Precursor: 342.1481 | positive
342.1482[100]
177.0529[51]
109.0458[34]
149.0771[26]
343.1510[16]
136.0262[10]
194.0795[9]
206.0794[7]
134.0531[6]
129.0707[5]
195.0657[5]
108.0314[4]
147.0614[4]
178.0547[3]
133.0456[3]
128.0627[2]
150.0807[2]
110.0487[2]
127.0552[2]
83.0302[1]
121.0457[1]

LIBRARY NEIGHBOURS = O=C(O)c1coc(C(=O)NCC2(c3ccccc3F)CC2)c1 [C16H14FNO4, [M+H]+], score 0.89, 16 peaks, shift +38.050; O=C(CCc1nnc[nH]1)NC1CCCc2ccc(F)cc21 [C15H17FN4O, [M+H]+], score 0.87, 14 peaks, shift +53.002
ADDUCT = [M+H]+
CANDIDATE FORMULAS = C13H25F2N3OS2 (+0.3 ppm), C15H20F5NO2 (-1.7 ppm), C16H16FN7O (+2.3 ppm), C14H26Cl2FN3O (-8.4 ppm); 53 CHNOPSFCl formulas within 10 ppm
FORMULA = C16H16FN7O
PRECURSOR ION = C16H17FN7O+
FRAGMENTS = 206.0794 C7H8N7O+, 194.0795 C6H8N7O+, 177.0529 C6H5N6O+, 149.0771 C10H10F+, 147.0614 C10H8F+, 134.0531 C9H7F+, 109.0458 C7H6F+
DIAGNOSTIC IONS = 109.0458 = fluorobenzyl
RDBE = 12
GROUPS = amide; benzene ring; pyrrolidine; aryl fluoride
SMILES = Cc1nc(C(=O)N2CCCC2c2cccc(F)c2)nn1-c1nnc[nH]1
INSTRUMENT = Bruker timsTOF Pro 2
COLLISION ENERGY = stepped 20/40/60 eV
CCS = 181.3
